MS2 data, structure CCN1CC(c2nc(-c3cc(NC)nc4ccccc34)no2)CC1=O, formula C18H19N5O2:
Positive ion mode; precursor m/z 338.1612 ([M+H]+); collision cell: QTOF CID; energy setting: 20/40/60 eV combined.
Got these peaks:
141.0455 (7) (C9H5N2+)
157.0676 (3)
169.0639 (4)
184.0864 (20)
185.0680 (7)
199.0987 (17) (C11H11N4+)
200.0835 (38)
253.1093 (3) (C14H13N4O+)
338.1629 (100) (C18H20N5O2+)
CCS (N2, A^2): 187.7
